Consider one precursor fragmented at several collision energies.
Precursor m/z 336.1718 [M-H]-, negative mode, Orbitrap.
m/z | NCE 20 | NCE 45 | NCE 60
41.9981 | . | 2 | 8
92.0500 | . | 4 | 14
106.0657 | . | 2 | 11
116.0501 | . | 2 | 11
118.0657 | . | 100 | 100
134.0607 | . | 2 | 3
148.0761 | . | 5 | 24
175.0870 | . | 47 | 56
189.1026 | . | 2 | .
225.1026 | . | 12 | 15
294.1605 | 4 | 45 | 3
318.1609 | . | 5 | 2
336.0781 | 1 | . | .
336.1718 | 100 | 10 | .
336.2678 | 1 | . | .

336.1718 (C20H22N3O2-) is most intense at low collision energy but is overtaken by 118.0657 (C8H8N-) at high collision energy.
1. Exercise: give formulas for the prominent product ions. 294.1605 C18H20N3O-; 225.1026 C14H13N2O-; 175.0870 C10H11N2O-; 148.0761 C9H10NO-; 118.0657 C8H8N-; 116.0501 C8H6N-; 106.0657 C7H8N-; 92.0500 C6H6N-
2. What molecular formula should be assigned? C20H23N3O2
3. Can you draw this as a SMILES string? CC(=O)Nc1cc(C(=O)N2CCN(c3ccccc3)CC2)ccc1C
